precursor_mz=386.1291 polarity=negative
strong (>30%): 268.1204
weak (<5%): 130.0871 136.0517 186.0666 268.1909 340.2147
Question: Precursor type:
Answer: [M-H]-
Question: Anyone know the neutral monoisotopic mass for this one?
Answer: 387.1365
Question: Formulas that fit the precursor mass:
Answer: C18H21N5O3S (-0.3 ppm), C18H27ClNO4P (-0.6 ppm), C19H27Cl2NO3 (-1.1 ppm), C23H18FN3O2 (-5.0 ppm); 53 CHNOPSFCl formulas within 5 ppm
Question: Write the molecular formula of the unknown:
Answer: C18H21N5O3S
Question: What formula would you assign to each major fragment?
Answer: 268.1204 C14H14N5O-
Question: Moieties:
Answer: amide; sulfone; benzene ring; imidazole; pyrazole
Question: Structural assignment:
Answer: Cc1nn(C2CCS(=O)(=O)C2)c(C)c1NC(=O)c1ccc2c(c1)ncn2C
Question: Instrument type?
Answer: Orbitrap ID-X
Question: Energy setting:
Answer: NCE 30%
